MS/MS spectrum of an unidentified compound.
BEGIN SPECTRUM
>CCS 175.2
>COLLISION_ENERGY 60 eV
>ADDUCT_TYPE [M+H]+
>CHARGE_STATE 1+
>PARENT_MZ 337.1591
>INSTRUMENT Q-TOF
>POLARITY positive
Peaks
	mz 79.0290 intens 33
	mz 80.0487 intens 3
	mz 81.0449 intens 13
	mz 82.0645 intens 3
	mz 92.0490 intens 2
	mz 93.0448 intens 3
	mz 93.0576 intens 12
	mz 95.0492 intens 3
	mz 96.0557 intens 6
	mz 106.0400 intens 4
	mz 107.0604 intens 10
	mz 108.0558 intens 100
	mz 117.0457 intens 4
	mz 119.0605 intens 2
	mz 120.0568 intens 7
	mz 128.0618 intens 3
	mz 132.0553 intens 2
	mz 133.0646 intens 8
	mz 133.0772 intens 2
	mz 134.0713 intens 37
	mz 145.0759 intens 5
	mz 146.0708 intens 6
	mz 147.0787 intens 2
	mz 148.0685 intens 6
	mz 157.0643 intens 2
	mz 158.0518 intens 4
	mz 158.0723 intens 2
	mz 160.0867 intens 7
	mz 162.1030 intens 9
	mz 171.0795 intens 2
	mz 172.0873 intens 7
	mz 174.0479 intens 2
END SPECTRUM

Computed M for [M+H]+: 337.1591 - 1.0073 = 336.1518
Mass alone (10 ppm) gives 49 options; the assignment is C15H18F2N6O, error +2.4 ppm, RDBE 9.
Peak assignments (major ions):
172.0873 C10H10N3+, loss of C5H9F2N3O
162.1030 C9H12N3+, loss of C6H7F2N3O
160.0867 C9H10N3+, loss of C6H9F2N3O
134.0713 C7H8N3+, loss of C8H11F2N3O
108.0558 C5H6N3+, loss of C10H13F2N3O
107.0604 C6H7N2+, loss of C9H12F2N4O
96.0557 C4H6N3+, loss of C11H13F2N3O
81.0449 C4H5N2+, loss of C11H14F2N4O
79.0290 C4H3N2+, loss of C11H16F2N4O
Bond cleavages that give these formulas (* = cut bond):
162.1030 *C1CCN(c2cnccn2)CC1
160.0867 *C1CCN(c2cnccn2)CC1
96.0557 *Cn1ccc(N*)n1
81.0449 *c1cnccn1
Answer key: N-[1-(2,2-difluoroethyl)-1H-pyrazol-3-yl]-1-(pyrazin-2-yl)piperidine-4-carboxamide (C15H18F2N6O); SMILES O=C(Nc1ccn(CC(F)F)n1)C1CCN(c2cnccn2)CC1
Exact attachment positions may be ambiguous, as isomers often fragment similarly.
